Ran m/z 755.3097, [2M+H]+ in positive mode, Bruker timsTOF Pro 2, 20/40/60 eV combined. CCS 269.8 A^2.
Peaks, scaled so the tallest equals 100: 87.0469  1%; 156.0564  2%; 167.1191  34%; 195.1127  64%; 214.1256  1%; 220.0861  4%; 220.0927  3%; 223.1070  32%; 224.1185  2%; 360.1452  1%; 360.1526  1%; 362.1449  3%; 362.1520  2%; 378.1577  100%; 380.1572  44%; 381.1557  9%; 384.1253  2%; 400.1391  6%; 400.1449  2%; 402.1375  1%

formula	C19H24ClN3O3
fragments	378.1577 C19H25ClN3O3+; 195.1127 C10H15N2O2+; 167.1191 C9H15N2O+
rdbe	9
smiles	c1c(C)cc(Cl)c(NC(=O)CN2C(=O)NC3(CCC(C)CC3)C2=O)c1C
